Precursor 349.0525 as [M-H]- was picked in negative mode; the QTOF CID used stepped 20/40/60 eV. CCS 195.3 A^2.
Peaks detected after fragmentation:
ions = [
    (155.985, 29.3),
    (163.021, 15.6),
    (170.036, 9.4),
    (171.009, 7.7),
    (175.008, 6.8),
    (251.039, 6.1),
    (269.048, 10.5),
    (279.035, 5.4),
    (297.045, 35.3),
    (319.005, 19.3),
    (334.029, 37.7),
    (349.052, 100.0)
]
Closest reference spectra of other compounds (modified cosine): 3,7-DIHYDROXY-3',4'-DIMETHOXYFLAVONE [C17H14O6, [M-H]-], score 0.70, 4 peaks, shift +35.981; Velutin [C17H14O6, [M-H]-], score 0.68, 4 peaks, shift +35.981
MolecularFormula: C15H15ClN4O2S
Major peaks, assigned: 334.029 C14H11ClN4O2S-, 319.005 C13H8ClN4O2S-, 297.045 C14H9N4O2S-, 279.035 C14H7N4OS-
What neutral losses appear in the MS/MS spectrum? CH3 (a methyl radical) to 334.029
Sum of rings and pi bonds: 10
In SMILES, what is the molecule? COc1cc(NCc2nc(-c3cccs3)n[nH]2)c(OC)cc1Cl
